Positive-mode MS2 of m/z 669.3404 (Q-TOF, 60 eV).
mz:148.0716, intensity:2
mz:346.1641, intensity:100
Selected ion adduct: [2M+Na]+
Write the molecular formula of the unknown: C18H21N5O
For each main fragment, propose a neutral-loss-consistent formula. 346.1641 C18H21N5NaO+
RDB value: 11
Annotated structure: CCc1nnc(NCCNC(=O)c2ccccc2)c(C#N)c1CC
